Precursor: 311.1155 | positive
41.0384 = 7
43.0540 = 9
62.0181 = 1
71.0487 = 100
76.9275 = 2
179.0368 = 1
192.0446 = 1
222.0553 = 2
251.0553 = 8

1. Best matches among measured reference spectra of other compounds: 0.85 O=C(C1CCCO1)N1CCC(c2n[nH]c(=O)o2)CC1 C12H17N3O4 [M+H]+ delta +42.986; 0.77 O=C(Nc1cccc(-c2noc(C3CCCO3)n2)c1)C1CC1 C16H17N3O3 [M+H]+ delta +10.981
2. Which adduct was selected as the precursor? [M+H]+
3. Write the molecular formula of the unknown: C15H19ClN2O3
4. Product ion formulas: 71.0487 C4H7O+, 43.0540 C3H7+, 41.0384 C3H5+
5. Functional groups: amide; aniline nitrogen; benzene ring; morpholine; aryl chloride
6. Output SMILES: O=C(Nc1ccc(Cl)cc1N1CCOCC1)C1CCCO1
7. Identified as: N-[4-chloro-2-(4-morpholinyl)phenyl]tetrahydro-2-furancarboxamide
8. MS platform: Orbitrap ID-X
9. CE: NCE 60
